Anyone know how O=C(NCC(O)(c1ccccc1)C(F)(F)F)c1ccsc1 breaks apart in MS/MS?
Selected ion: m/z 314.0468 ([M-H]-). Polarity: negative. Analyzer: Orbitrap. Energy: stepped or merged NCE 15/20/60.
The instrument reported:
mz_array: [244.044,82.996,139.009,41.998,68.995,160.040,314.047,110.006]
intensity_array: [100,14,13,7,7,5,3,3]
